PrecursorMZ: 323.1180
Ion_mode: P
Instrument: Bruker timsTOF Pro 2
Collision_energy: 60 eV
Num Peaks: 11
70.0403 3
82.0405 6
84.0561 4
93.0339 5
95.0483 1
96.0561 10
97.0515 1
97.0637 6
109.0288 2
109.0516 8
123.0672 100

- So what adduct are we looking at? [M+H]+
- Peak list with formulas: 123.0672 C5H7N4+, 109.0516 C4H5N4+, 96.0561 C4H6N3+, 93.0339 C6H5O+, 82.0405 C3H4N3+
- Neutral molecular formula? C14H18N4O3S
- Identity: 4-[4-(propan-2-yloxy)benzenesulfonyl]-4H,5H,6H,7H-[1,2,4]triazolo[1,5-a]pyrimidine
- Annotation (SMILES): n1cnc2n1CCCN2S(=O)(=O)c1ccc(OC(C)C)cc1
